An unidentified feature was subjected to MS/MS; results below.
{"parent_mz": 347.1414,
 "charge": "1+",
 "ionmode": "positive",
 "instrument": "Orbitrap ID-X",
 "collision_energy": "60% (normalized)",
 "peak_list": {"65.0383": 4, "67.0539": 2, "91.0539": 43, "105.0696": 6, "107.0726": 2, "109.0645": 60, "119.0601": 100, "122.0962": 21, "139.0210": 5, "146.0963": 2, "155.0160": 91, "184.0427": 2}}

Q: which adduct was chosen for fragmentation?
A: [M+H]+
Q: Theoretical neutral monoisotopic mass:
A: 346.1351
Q: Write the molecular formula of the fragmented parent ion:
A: C18H23N2O3S+
Q: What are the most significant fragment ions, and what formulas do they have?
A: 155.0160 C7H7O2S+, 139.0210 C7H7OS+, 122.0962 C8H12N+, 105.0696 C8H9+, 91.0539 C7H7+
Q: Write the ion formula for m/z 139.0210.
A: C7H7OS+
Q: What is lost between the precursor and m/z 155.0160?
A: C11H16N2O
Q: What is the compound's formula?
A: C18H22N2O3S
Q: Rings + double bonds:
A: 9
Q: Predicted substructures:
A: amide, sulfonamide, benzene ring
Q: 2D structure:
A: Cc1ccc(S(=O)(=O)NCCC(=O)Nc2c(C)cccc2C)cc1
